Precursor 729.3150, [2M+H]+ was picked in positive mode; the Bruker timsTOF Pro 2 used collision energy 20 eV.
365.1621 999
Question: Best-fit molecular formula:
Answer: C20H20N4O3
Question: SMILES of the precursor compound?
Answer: O=C(c1ccc(Oc2cccnc2)cc1)N1CCCCCC1c1ncon1
